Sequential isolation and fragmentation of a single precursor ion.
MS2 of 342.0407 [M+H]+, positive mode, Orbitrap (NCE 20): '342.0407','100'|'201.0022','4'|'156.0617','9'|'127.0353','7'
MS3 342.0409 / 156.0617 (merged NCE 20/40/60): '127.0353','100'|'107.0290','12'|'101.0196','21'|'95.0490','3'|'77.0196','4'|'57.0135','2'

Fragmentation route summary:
C14H15BrF2N3+, minus C6H7BrN2 gives C8H8F2N+
Formula: C14H14BrF2N3
Smiles: Fc1ccc(CN2CC(Cn3cc(Br)cn3)C2)cc1F
